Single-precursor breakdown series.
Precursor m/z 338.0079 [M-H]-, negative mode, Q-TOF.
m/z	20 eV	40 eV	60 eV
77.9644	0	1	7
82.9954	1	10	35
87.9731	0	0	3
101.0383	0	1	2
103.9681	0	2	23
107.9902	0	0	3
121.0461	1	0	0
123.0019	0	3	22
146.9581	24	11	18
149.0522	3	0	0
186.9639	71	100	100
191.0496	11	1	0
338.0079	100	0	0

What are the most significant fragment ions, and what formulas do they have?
146.9581 C4H3O2S2-; 82.9954 C4H3S-
Formula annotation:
C13H10FN3O3S2
Which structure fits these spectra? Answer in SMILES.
Cc1ccc(F)cc1-c1nnc(NS(=O)(=O)c2ccsc2)o1
